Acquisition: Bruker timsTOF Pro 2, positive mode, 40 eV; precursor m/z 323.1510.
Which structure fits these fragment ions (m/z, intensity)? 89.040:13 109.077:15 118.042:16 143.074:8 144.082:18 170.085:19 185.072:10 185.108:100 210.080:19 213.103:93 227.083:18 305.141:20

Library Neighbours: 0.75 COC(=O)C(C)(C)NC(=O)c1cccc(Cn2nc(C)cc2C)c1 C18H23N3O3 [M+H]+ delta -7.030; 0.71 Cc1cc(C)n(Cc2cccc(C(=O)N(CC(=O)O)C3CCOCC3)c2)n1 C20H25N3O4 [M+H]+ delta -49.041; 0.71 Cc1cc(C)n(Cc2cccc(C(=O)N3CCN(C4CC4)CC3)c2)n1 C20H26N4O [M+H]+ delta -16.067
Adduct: [M+H]+
Neutral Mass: 322.1430
Candidate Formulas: C10H20ClFN8O (+1.4 ppm), C18H18N4O2 (+2.3 ppm), C17H23ClN2O2 (-3.4 ppm), C15H22ClF3N2 (+4.2 ppm), C13H16F2N8 (-8.9 ppm); 39 CHNOPSFCl formulas within 10 ppm
Formula: C18H18N4O2
Smiles: Cc1cc(C)n(Cc2cccc(C(=O)Nc3cnccc3O)c2)n1
